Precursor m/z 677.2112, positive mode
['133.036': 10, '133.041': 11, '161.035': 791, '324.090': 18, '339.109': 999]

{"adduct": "[2M+H]+", "formula": "C17H14N4O4", "fragments": "339.109 C17H15N4O4+; 161.035 C8H5N2O2+", "smiles": "COc1ccc(-c2noc(-c3cccc4[nH]c(=O)[nH]c34)n2)cc1OC", "instrument": "Bruker timsTOF Pro 2", "collision_energy": "40 eV", "ccs": "293.6"}
